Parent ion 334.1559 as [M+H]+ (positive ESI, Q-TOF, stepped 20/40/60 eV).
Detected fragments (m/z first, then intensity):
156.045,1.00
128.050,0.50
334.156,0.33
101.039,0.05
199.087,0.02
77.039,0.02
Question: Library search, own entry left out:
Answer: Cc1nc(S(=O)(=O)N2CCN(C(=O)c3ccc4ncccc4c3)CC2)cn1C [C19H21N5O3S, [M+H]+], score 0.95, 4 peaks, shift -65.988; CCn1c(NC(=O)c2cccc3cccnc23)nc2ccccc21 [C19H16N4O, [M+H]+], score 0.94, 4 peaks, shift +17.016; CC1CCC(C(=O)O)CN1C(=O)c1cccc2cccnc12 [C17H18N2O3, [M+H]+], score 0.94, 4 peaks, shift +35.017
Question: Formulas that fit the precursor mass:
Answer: C20H19N3O2 (+2.7 ppm), C11H26Cl2FN5O (-3.7 ppm), C10H17F2N9O2 (+3.9 ppm), C10H25FN3O6P (+6.4 ppm), C10H23N9S2 (-9.5 ppm); 48 CHNOPSFCl formulas within 10 ppm
Question: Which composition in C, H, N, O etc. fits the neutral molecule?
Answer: C20H19N3O2
Question: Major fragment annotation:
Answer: 156.045 C10H6NO+; 128.050 C9H6N+; 101.039 C8H5+
Question: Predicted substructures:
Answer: amide; phenol; aniline nitrogen; benzene ring; pyridine; piperazine
Question: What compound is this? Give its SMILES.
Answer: O=C(c1cccc2cccnc12)N1CCN(c2ccccc2O)CC1
Question: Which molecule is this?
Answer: 2-[4-(quinoline-8-carbonyl)piperazin-1-yl]phenol
